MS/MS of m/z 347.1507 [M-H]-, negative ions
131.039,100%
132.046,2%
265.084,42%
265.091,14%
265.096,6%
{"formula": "C20H20N4O2", "groups": "amide, nitrile, benzene ring, pyridine, indole", "smiles": "CCOc1ccc2cc(C(=O)N(CCC#N)Cc3cccnc3)[nH]c2c1", "instrument": "Bruker timsTOF Pro 2", "collision_energy": "40 eV", "ccs": "198.5"}
